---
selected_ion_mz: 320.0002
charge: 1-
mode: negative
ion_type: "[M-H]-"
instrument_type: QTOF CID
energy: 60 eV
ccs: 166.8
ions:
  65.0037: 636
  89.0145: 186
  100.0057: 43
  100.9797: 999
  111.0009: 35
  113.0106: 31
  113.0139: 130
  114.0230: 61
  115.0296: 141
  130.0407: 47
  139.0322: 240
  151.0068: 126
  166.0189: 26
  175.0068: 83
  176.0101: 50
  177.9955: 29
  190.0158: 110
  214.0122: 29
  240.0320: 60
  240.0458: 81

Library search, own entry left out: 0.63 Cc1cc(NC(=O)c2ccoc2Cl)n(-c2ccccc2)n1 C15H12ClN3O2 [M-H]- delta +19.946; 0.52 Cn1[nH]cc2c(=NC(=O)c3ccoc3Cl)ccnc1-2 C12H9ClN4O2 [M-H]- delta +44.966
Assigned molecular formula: C14H9Cl2N3O2
Putative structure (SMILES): O=C(Nc1ccnn1-c1ccc(Cl)cc1)c1ccoc1Cl
Which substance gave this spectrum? 2-chloro-N-[1-(4-chlorophenyl)-1H-pyrazol-5-yl]furan-3-carboxamide
